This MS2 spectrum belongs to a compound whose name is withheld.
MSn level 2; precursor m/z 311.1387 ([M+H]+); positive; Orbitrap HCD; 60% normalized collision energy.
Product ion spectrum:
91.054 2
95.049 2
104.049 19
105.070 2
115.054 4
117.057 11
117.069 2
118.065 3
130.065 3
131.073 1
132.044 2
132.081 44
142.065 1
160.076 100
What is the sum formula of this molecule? C18H18N2O3. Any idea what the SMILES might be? O=C(COc1ccccc1)NC1CC(=O)N(c2ccccc2)C1.
